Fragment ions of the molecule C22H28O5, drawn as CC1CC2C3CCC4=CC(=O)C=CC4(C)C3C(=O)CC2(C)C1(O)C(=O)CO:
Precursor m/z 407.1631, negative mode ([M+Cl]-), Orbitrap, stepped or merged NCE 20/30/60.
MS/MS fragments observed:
>30% | 341.1748 [C21H25O4-]	407.1623
5-30% | 137.0601 [C8H9O2-]	150.0675 [C9H10O2-]	151.0756 [C9H11O2-]	163.0756 [C10H11O2-]	313.1803 [C20H25O3-]
